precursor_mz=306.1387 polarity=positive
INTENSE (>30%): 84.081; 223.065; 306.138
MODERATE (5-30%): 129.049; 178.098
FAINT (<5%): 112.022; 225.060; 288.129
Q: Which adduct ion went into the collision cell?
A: [M+H]+
Q: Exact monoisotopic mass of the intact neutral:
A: 305.1310
Q: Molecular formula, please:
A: C14H19N5OS
Q: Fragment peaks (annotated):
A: 223.065 C9H11N4OS+; 129.049 C5H9N2S+; 84.081 C5H10N+
Q: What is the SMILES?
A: O=C(NCCc1nccs1)c1ccn(C2CCCNC2)n1
Q: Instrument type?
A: Bruker timsTOF Pro 2
Q: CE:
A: 20 eV
Q: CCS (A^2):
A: 177.0
